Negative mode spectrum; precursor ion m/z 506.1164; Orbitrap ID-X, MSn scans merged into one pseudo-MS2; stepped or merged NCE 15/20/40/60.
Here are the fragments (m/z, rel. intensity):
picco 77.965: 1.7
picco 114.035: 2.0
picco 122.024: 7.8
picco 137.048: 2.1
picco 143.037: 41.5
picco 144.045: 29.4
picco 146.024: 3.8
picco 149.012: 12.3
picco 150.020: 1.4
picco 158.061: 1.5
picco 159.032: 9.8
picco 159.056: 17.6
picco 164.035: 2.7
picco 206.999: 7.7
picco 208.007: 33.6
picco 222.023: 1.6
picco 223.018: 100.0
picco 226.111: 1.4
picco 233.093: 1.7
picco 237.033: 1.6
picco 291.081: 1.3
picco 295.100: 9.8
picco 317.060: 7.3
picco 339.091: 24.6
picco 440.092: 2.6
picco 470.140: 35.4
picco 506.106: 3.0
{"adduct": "[M+Cl]-", "formula": "C23H25N3O6S", "fragments": "470.140 C23H24N3O6S-; 317.060 C15H13N2O4S-; 223.018 C9H7N2O3S-; 208.007 C9H6NO3S-", "neutral_losses": "ClH (hydrogen chloride) to 470.140", "name": "N-(2,4-dimethoxyphenyl)-1-[(2-oxo-1,2-dihydroquinolin-6-yl)sulfonyl]piperidine-4-carboxamide", "smiles": "COc1ccc(NC(=O)C2CCN(S(=O)(=O)c3ccc4[nH]c(=O)ccc4c3)CC2)c(OC)c1"}
